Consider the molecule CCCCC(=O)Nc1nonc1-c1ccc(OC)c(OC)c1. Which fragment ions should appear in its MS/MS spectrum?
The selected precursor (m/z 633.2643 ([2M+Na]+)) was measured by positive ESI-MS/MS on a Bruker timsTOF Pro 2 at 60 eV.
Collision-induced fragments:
149.069|1.000
165.064|0.046
186.053|0.092
202.048|0.188
328.128|0.392 [C15H19N3NaO4+]
